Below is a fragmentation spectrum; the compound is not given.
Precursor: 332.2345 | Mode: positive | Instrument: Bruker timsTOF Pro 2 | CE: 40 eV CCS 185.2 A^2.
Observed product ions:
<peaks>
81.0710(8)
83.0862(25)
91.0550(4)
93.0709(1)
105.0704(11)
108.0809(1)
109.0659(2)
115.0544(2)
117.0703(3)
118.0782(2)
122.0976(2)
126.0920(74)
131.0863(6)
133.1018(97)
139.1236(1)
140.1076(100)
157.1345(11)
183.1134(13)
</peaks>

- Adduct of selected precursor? [M+H]+
- Neutral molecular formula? C19H29N3O2
- Top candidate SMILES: c1c(C)cc(C)cc1C(C)NC(=O)NC1CCC(C(=O)NC)CC1
